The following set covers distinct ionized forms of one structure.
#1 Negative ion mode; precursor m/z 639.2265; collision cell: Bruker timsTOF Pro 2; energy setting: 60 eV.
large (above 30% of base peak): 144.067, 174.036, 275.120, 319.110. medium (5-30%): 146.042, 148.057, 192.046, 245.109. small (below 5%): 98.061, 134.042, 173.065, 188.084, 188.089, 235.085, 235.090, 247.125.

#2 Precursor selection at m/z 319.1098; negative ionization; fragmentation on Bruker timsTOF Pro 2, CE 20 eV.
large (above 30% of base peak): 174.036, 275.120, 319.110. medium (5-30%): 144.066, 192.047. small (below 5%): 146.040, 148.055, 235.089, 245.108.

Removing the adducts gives 320.1169 from 639.2265 as [2M-H]-; 320.1171 from 319.1098 as [M-H]-.
Give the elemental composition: C16H17FN2O4
What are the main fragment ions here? from the [M-H]- precursor, 275.120 C15H16FN2O2-, 174.036 C10H5FNO-, 144.066 C6H10NO3-
Enter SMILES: C(C(=O)O)C1CN(C(=O)Cc2c[nH]c3cc(F)ccc23)CCO1
